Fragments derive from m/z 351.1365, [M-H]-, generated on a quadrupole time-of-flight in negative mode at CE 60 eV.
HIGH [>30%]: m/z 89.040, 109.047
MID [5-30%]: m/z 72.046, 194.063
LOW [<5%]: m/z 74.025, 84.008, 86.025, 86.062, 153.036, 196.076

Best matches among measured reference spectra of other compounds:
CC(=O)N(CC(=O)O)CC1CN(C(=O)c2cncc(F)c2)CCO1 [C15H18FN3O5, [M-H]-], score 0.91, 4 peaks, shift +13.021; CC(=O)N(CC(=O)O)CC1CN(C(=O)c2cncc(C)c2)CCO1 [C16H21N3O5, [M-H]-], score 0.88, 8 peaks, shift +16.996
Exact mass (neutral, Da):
352.1435
Candidate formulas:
C13H17F5N6 (+0.8 ppm), C17H21FN2O5 (+0.9 ppm), C18H17FN6O (-2.9 ppm), C14H25FN2O5S (-8.6 ppm), C13H25FN4O2S2 (+9.9 ppm); 73 CHNOPSFCl formulas within 10 ppm
Formula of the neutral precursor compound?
C17H21FN2O5
Note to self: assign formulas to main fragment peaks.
194.063 C10H9FNO2-, 109.047 C7H6F-, 89.040 C7H5-, 86.062 C4H8NO-, 72.046 C3H6NO-
Marker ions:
74.025 = glycinate
Structure, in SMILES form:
CC(=O)N(CC(=O)O)CC1CN(C(=O)c2cccc(F)c2C)CCO1
